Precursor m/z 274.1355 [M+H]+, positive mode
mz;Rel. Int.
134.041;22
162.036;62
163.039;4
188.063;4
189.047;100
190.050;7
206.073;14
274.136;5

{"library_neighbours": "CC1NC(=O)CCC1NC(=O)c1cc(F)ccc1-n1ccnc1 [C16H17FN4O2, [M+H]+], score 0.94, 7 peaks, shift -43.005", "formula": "C15H16FN3O", "rdbe": "9", "smiles": "O=C(NC1CCCC1)c1cc(F)ccc1-n1ccnc1", "instrument": "Bruker timsTOF Pro 2", "collision_energy": "40 eV", "ccs": "165.7"}
